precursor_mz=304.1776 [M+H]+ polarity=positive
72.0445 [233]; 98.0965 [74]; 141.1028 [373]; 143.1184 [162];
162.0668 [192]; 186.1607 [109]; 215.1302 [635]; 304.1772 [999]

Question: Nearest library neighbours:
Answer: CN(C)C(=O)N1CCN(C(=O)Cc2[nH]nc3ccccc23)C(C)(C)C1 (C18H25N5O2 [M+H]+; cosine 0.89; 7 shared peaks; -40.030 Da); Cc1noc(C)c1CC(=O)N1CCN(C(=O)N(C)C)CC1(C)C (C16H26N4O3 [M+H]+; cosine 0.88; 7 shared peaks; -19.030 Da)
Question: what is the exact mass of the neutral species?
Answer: 303.1695
Question: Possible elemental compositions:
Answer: C10H24F3N5S (-0.4 ppm), C7H23ClFN9O (+1.7 ppm), C15H21N5O2 (+2.6 ppm), C13H26N3O3P (-2.8 ppm), C14H25NO6 (+7.0 ppm); 14 CHNOPSFCl formulas within 10 ppm
Question: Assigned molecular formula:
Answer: C15H21N5O2
Question: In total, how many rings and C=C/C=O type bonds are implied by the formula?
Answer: 8
Question: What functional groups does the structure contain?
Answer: amide, nitrile, urea, piperazine
Question: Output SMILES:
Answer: CC1(C)CN(C(=O)N(C)C)CCN1C(=O)c1cc(C#N)c[nH]1
Question: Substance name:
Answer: 4-(4-cyano-1H-pyrrole-2-carbonyl)-N,N,3,3-tetramethylpiperazine-1-carboxamide
Question: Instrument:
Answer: Bruker timsTOF Pro 2
Question: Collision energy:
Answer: 20 eV
Question: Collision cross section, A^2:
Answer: 175.4
